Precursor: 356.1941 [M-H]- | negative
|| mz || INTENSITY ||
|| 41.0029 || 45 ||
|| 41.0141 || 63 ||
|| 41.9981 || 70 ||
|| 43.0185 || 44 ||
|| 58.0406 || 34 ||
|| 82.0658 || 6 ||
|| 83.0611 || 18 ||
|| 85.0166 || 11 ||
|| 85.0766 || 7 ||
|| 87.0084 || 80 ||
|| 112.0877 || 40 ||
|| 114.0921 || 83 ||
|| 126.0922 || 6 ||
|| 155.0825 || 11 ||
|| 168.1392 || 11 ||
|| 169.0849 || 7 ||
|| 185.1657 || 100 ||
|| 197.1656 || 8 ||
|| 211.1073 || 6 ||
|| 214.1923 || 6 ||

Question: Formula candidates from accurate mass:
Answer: C15H27N5O5 (+0.4 ppm), C21H25F2N3 (-0.8 ppm), C15H33ClFN3OS (-0.9 ppm), C18H26F3N3O (-4.0 ppm); 18 CHNOPSFCl formulas within 5 ppm
Question: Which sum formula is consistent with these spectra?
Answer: C15H27N5O5
Question: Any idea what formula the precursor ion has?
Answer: C15H26N5O5-
Question: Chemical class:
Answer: Epoxides / Oxirane carboxylic acids and derivatives
Question: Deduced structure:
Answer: C(=O)(NC(CC(C)C)C(=O)NCCCCN=C(N)N)C1OC1C(=O)O
Question: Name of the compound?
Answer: (2S,3S)-3-[[(2S)-1-(4-carbamimidamidobutylamino)-4-methyl-1-oxopentan-2-yl]carbamoyl]oxirane-2-carboxylic acid
Question: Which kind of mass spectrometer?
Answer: Orbitrap ID-X
Question: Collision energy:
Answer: 60% (normalized)
